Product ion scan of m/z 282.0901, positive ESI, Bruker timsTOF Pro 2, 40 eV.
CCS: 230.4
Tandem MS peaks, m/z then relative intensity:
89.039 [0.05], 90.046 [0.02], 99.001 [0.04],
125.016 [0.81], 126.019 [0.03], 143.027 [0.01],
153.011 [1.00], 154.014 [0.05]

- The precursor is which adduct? [M+H]+
- Write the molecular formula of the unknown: C14H16ClNO3
- Functional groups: ester; amide; methoxy; benzene ring; aryl chloride
- Suggested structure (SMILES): COC(=O)CN(C(=O)c1ccc(Cl)c(C)c1)C1CC1
- Identify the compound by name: methyl 2-[1-(4-chloro-3-methylphenyl)-N-cyclopropylformamido]acetate
